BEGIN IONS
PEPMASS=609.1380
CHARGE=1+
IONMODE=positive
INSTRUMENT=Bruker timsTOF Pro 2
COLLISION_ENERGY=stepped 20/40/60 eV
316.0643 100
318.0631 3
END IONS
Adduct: [2M+Na]+. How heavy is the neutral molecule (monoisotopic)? 293.0747. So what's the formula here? C12H12FN5OS. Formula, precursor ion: C24H24F2N10NaO2S2+. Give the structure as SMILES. Nc1nnc(SC2CCN(c3ccccc3F)C2=O)[nH]1.
